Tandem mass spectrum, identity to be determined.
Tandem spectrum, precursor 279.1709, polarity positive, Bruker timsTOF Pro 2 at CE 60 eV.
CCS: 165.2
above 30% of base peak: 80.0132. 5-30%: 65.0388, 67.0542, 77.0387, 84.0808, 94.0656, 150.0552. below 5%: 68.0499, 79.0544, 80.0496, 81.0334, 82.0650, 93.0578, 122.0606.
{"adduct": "[M+H]+", "neutral_mass": "278.1630", "precursor_ion": "C15H23N2O3+", "fragments": "150.0552 C8H8NO2+, 94.0656 C6H8N+, 80.0132 C4H2NO+", "formula": "C15H22N2O3", "rdbe": "6", "groups": "amide, pyrrolidine", "smiles": "CCOCC1CCN(C(=O)c2onc3c2CCCC3)C1"}
